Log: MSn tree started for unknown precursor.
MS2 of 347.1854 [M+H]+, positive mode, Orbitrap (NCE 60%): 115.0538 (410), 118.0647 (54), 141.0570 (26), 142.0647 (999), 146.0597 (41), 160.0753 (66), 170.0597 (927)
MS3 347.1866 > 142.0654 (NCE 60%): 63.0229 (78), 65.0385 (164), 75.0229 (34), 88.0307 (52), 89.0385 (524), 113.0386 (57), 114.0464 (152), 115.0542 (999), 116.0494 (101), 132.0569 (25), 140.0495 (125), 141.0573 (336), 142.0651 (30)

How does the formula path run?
C21H23N4O+ -(C11H15N3O)-> C10H8N+
Proposed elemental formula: C21H22N4O. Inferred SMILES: O=C(c1ccc(-n2cccc2)cc1)N1C2CCC1CC(n1cccn1)C2.
